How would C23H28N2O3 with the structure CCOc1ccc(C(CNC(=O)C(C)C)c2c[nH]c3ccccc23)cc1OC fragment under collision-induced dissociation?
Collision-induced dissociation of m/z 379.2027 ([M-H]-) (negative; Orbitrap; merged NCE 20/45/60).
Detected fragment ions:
41.998 7 CNO-
86.061 35 C4H8NO-
207.067 12
208.075 4
234.054 4
235.062 94
236.070 30
250.086 93 C16H12NO2-
251.094 2 C16H13NO2-
379.200 100 C23H27N2O3-
